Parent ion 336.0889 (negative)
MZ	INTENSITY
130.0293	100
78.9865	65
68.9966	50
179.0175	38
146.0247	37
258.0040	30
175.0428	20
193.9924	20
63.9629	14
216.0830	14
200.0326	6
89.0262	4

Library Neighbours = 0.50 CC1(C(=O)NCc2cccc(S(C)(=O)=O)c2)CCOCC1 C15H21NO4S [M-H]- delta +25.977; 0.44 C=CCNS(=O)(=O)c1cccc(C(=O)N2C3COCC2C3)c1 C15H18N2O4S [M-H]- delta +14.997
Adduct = [M-H]-
Neutral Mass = 337.0959
Formula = C14H18F3NO3S
Fragments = 258.0040 C10H6F2NO3S-; 216.0830 C13H11FNO-; 200.0326 C9H5F3NO-; 78.9865 CH3O2S-; 68.9966 CF3-; 63.9629 O2S-
Rdbe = 5
Groups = amide, sulfone, benzene ring, trifluoromethyl
Smiles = CC(C)(C)C(NC(=O)c1cccc(S(C)(=O)=O)c1)C(F)(F)F
Instrument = Bruker timsTOF Pro 2
Collision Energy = 60 eV
Ccs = 174.6
